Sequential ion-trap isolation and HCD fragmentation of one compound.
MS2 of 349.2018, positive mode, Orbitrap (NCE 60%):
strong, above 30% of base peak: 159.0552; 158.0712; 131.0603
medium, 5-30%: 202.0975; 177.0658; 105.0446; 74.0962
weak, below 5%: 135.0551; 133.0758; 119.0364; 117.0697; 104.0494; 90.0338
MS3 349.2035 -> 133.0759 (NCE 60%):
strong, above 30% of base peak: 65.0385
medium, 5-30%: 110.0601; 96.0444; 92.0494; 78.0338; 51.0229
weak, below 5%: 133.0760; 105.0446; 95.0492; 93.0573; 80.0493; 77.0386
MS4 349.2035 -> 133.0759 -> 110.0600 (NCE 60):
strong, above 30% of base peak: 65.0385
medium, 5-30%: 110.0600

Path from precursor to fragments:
C21H25N4O+ -(C13H16N2O)-> C8H9N2+
{"adduct": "[M+H]+", "formula": "C21H24N4O", "smiles": "C1CN(C(=O)c2nc(C)n3ccccc23)C(c2ccc(CC)cc2)CN1"}
